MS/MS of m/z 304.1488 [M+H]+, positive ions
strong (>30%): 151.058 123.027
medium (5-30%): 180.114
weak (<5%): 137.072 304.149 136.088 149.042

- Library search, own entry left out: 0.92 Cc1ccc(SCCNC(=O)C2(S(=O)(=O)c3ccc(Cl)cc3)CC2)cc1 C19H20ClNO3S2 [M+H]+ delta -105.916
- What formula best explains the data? C16H21N3OS
- Determine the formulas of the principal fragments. 180.114 C9H14N3O+, 151.058 C9H11S+, 137.072 C7H9N2O+, 123.027 C7H7S+
- What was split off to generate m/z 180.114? C7H8S
- Enter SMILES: CCCc1cc(C(=O)NCCSc2ccc(C)cc2)[nH]n1
- MS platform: Bruker timsTOF Pro 2
- CE: 20 eV
- Collision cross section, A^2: 176.3
